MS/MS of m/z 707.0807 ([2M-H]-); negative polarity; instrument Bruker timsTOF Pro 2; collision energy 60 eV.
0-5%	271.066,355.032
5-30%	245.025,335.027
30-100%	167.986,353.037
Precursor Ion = C30H29Cl2N4O8S2-
Fragments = 167.986 C7H3ClNO2-
Formula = C15H15ClN2O4S
Smiles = CCNS(=O)(=O)c1cccc(C(=O)Nc2cccc(Cl)c2O)c1
